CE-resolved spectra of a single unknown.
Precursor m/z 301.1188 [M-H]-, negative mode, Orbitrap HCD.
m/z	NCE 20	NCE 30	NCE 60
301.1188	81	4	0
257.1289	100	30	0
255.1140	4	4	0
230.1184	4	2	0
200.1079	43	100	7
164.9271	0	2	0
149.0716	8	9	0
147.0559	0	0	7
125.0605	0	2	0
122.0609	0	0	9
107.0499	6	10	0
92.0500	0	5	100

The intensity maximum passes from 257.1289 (C15H17N2O2-) at low energy to 92.0500 (C6H6N-) at high energy.
1. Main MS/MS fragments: 257.1289 C15H17N2O2-, 200.1079 C13H14NO-, 107.0499 C7H7O-, 92.0500 C6H6N-
2. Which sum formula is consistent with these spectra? C16H18N2O4
3. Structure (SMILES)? O=C(O)CNC(=O)c1ccc(NC(=O)CC2C=CCC2)cc1
